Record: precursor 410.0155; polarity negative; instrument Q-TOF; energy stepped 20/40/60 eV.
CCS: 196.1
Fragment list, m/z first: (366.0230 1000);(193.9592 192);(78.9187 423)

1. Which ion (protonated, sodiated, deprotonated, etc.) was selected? [M-H]-
2. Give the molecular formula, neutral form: C19H14BrN3O3
3. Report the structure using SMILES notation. Cc1cccn2c(=O)cc(COC(=O)c3cc4cc(Br)ccc4[nH]3)nc12
